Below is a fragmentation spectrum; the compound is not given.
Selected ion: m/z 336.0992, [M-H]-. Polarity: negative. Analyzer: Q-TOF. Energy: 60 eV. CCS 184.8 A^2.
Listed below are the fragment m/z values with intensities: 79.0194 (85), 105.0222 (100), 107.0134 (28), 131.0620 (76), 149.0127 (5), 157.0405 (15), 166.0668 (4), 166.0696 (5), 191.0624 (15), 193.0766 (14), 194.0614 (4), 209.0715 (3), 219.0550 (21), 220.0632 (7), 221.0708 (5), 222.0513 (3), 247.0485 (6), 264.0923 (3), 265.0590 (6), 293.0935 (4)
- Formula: C18H15N3O4
- Structure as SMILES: Cc1cc(-c2nnco2)ccc1NC(=O)c1ccc2c(c1)OCCO2
